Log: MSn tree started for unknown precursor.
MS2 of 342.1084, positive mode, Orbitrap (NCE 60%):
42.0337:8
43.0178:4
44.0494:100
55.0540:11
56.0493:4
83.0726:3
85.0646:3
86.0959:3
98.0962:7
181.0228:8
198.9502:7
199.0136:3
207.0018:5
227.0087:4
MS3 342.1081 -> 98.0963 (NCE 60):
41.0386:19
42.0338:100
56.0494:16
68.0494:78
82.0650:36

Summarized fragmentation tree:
C15H18F2N3O2S+ -(C9H6F2N2O2S)-> C6H12N+
Question: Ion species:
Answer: [M+H]+
Question: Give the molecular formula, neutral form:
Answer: C15H17F2N3O2S
Question: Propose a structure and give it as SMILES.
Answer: CN(CC1(C)COC1)C(=O)Nc1cccc2nc(C(F)F)sc12
Question: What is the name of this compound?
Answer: 1-[2-(difluoromethyl)-1,3-benzothiazol-7-yl]-3-methyl-3-[(3-methyloxetan-3-yl)methyl]urea
